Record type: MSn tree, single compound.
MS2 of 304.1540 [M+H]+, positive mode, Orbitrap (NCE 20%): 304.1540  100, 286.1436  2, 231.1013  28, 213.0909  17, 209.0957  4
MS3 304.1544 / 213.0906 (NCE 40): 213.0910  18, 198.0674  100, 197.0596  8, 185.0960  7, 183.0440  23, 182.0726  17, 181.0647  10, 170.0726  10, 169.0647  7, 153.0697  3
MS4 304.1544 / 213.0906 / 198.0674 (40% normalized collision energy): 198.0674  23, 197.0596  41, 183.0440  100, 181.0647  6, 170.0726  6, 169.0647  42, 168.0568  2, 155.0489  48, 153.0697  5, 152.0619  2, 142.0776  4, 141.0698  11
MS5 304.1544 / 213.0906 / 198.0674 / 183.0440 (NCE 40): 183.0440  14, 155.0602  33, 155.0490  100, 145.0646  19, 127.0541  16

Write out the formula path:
C17H22NO4+, minus C3H9NO2 gives C14H13O2+, minus CH3 gives C13H10O2+, minus CH3 gives C12H7O2+
Formula: C17H21NO4
Name: Galanthamine N-Oxide
Smiles: COc1ccc2c3c1OC1CC(O)C=CC31CC[N+](C)([O-])C2
